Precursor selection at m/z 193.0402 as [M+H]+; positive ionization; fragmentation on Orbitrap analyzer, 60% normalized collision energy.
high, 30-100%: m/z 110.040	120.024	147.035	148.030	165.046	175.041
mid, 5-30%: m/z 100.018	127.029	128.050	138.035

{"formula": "C9H5FN2O2", "smiles": "O=C(O)c1cc(F)cc2nccnc12", "name": "7-fluoroquinoxaline-5-carboxylic acid"}
